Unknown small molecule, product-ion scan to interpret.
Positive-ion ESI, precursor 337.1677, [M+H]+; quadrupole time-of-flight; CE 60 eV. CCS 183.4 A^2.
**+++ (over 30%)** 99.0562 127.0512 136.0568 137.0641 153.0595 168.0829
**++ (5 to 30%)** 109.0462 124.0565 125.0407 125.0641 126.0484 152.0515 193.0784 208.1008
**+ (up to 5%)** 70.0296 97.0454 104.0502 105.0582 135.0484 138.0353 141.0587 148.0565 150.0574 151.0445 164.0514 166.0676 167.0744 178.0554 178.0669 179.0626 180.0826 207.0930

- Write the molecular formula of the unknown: C16H21FN4O3
- List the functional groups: imide; methoxy; tertiary amine; aniline nitrogen; urea; benzene ring; piperazine
- Which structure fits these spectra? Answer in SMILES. COc1cc(N2CCN(CCN3C(=O)CNC3=O)CC2)ccc1F
